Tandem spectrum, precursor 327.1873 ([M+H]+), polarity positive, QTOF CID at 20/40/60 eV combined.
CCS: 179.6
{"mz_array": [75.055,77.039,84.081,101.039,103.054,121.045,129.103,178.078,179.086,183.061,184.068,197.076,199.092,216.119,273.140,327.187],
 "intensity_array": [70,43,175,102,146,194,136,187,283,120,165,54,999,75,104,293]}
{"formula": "C20H23FN2O", "smiles": "O=C(CNCC1CC1)NC(Cc1ccccc1)c1ccccc1F"}
